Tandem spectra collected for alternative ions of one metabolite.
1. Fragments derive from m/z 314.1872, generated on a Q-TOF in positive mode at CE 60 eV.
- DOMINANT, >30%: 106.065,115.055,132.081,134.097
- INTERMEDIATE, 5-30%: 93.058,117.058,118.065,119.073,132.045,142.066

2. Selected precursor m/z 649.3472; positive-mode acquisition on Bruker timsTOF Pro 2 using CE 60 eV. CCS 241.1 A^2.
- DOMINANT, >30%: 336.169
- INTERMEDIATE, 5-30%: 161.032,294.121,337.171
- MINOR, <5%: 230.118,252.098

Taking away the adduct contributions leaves 313.1799 from 314.1872 as [M+H]+, 313.1790 from 649.3472 as [2M+Na]+.
Question: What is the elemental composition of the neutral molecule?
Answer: C18H23N3O2
Question: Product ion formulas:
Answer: from the [2M+Na]+ precursor, 336.169 C18H23N3NaO2+; 294.121 C15H17N3NaO2+; 161.032 C6H6N2NaO2+
Question: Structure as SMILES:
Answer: CC(C)c1noc(CCCC(=O)N2c3ccccc3CC2C)n1
